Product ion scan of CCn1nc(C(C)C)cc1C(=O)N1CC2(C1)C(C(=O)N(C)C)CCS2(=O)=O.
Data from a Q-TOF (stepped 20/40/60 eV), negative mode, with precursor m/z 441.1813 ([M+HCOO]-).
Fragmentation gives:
strong (>30%): 331.214 [C18H27N4O2-] 395.176 [C18H27N4O4S-]
medium (5-30%): 109.077 [C6H9N2-] 214.134 [C13H16N3-] 242.167 [C15H20N3-] 306.128 [C15H20N3O2S-] 441.182
weak (<5%): 120.045 [C7H6NO-]
